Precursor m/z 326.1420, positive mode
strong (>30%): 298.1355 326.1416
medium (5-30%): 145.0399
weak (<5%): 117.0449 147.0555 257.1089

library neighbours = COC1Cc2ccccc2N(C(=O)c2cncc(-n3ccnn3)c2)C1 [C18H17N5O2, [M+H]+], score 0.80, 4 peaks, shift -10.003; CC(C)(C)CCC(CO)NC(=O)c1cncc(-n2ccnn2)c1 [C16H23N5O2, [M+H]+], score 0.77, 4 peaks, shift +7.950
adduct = [M+H]+
neutral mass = 325.1339
formula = C17H16FN5O
groups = amide, benzene ring, pyridine, aryl fluoride
smiles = O=C(NCCCc1cccc(F)c1)c1cncc(-n2ccnn2)c1
name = N-[3-(3-fluorophenyl)propyl]-5-(1H-1,2,3-triazol-1-yl)pyridine-3-carboxamide
instrument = Bruker timsTOF Pro 2
collision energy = 20 eV
ccs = 176.7
